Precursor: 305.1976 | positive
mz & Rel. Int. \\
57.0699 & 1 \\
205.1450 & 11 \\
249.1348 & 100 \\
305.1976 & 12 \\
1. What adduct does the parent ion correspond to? [M+H]+
2. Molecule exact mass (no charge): 304.1899
3. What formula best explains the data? C16H24N4O2
4. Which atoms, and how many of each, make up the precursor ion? C16H25N4O2+
5. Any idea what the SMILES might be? CC(C)(C)OC(=O)N1CCN(c2ccc(C3CC3)nn2)CC1
6. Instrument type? Orbitrap ID-X
7. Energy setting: NCE 20%
